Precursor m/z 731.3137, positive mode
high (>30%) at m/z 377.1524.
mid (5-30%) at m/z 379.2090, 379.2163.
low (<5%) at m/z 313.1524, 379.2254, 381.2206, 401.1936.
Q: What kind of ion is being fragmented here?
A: [2M+Na]+
Q: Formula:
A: C17H26N2O4S
Q: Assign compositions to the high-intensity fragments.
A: 313.1524 C16H22N2NaO3+
Q: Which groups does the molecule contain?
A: urea; morpholine; furan
Q: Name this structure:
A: 3-(5-ethylfuran-2-yl)-N-[(1-methanesulfinylcyclobutyl)methyl]morpholine-4-carboxamide
Q: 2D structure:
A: CCc1ccc(C2COCCN2C(=O)NCC2(S(C)=O)CCC2)o1
Q: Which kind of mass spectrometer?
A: Bruker timsTOF Pro 2
Q: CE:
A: 20 eV
Q: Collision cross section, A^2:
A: 262.0
